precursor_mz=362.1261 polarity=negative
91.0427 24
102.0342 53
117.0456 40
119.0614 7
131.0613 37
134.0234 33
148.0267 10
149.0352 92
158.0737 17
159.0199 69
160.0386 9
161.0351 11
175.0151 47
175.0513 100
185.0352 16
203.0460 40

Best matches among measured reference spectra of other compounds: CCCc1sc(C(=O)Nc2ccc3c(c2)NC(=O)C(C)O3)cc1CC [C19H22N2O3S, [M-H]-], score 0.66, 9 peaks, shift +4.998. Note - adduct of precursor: [M-H]-. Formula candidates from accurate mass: C12H22F4N3O3P (-0.3 ppm), C10H19FN9O3P (+0.3 ppm), C19H17N5O3 (+0.7 ppm), C11H27ClFN5OS2 (+1.2 ppm), C12H23ClN7O2P (-1.5 ppm); 83 CHNOPSFCl formulas within 10 ppm. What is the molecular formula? C19H17N5O3. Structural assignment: Cc1nn(-c2ccccc2)nc1C(=O)Nc1ccc2c(c1)NC(=O)C(C)O2. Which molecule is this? 5-methyl-N-(2-methyl-3-oxo-3,4-dihydro-2H-1,4-benzoxazin-6-yl)-2-phenyl-2H-1,2,3-triazole-4-carboxamide. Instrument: Bruker timsTOF Pro 2. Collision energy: 60 eV. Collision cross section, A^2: 195.8.
